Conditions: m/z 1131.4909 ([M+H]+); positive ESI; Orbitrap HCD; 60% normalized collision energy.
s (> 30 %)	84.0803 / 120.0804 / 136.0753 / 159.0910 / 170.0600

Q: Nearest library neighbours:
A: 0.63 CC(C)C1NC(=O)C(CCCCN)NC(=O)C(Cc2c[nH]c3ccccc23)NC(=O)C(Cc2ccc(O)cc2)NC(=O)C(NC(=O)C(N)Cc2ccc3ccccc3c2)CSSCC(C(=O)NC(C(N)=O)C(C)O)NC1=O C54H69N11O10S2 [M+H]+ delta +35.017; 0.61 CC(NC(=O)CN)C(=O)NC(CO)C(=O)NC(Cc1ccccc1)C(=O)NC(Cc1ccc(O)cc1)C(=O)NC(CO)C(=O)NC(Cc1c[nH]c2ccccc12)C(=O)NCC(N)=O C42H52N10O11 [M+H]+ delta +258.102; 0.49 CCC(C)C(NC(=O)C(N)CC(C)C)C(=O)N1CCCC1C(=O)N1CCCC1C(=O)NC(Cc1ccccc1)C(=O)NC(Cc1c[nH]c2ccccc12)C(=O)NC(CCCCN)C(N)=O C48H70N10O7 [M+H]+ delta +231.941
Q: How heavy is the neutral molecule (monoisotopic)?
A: 1130.4830
Q: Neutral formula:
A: C57H70N12O9S2
Q: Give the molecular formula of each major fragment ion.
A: 170.0600 C11H8NO+; 159.0910 C10H11N2+; 136.0753 C8H10NO+; 120.0804 C8H10N+
Q: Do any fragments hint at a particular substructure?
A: 159.0910 = tryptophan immonium, 136.0753 = tyrosine immonium, 120.0804 = phenylalanine immonium
Q: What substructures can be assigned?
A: amide; lactam; phenol; primary amine; benzene ring; indole
Q: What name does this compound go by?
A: Vapreotide
Q: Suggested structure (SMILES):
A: CC(C)C1NC(=O)C(CCCCN)NC(=O)C(Cc2c[nH]c3ccccc23)NC(=O)C(Cc2ccc(O)cc2)NC(=O)C(NC(=O)C(N)Cc2ccccc2)CSSCC(C(=O)NC(Cc2c[nH]c3ccccc23)C(N)=O)NC1=O
